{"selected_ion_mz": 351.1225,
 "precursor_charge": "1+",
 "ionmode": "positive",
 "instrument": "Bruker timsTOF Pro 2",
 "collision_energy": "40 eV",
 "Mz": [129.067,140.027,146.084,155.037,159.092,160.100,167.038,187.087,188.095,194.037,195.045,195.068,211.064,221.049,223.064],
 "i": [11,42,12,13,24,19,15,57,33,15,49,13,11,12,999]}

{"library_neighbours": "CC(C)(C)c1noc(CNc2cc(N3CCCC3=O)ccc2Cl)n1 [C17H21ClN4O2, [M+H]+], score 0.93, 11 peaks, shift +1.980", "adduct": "[M+H]+", "formula": "C16H19ClN4O3", "smiles": "COCCc1noc(CNc2cc(N3CCCC3=O)ccc2Cl)n1"}
